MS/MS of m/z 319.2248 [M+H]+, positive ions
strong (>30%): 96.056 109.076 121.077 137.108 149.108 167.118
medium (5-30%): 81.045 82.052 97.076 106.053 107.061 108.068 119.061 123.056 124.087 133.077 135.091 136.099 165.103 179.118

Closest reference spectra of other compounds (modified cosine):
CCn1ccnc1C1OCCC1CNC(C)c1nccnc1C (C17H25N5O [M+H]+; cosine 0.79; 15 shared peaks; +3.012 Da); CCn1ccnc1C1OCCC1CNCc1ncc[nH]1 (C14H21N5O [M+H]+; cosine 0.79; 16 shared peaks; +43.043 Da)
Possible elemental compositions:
C13H27FN6O2 (-1.3 ppm), C16H26N6O (+2.2 ppm), C15H30N2O5 (+6.4 ppm); 14 CHNOPSFCl formulas within 10 ppm
So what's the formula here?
C16H26N6O
Peak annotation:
121.077 C7H9N2+; 109.076 C6H9N2+; 96.056 C4H6N3+
double_bond_equivalents:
7
Q: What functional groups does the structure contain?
secondary amine, imidazole
Suggested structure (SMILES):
CCn1ccnc1C1OCCC1CNCc1c(C)nnn1CC
Instrument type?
Bruker timsTOF Pro 2
Energy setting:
60 eV
CCS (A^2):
172.0
